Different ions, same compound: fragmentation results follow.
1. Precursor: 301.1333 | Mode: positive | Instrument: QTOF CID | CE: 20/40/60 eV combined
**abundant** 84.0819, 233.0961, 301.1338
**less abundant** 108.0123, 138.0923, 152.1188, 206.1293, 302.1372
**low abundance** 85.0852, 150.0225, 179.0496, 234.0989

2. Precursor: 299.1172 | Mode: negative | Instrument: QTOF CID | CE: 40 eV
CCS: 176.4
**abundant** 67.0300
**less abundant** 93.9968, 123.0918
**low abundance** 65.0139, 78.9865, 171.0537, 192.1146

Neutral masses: 300.1260 from 301.1333 as [M+H]+; 300.1245 from 299.1172 as [M-H]-.
So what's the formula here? C12H20N4O3S
Which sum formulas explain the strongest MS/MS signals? from the [M+H]+ precursor, 233.0961 C9H17N2O3S+, 152.1188 C8H14N3+, 138.0923 C8H12NO+, 108.0123 C2H6NO2S+, 84.0819 C5H10N+
Inferred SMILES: C(=O)(CCNS(C)(=O)=O)N1CCCC(n2cccn2)C1
